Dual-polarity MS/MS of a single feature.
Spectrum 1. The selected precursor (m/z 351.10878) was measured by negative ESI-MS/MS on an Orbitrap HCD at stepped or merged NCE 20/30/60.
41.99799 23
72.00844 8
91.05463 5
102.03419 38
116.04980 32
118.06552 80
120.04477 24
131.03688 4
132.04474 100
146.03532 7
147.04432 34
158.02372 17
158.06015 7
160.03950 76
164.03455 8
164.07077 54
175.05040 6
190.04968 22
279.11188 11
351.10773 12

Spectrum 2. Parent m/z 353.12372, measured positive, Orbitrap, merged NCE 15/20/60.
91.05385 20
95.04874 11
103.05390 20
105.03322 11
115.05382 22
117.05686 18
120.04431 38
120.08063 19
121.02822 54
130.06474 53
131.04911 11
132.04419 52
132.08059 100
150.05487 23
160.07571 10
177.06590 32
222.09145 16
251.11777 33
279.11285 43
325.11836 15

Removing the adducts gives 352.1161 from 351.10878 as [M-H]-; 352.1164 from 353.12372 as [M+H]+.
Formula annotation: C18H16N4O4. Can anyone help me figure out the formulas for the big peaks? from the [M+H]+ precursor, 132.08059 C9H10N+; 130.06474 C9H8N+; 115.05382 C9H7+; 103.05390 C8H7+; 91.05385 C7H7+. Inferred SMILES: O=C(Cn1nnc2ccccc2c1=O)NC(Cc1ccccc1)C(=O)O.
